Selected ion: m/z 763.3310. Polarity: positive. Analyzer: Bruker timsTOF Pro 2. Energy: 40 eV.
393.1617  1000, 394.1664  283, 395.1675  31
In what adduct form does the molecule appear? [2M+Na]+. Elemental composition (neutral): C21H26N2O2S.
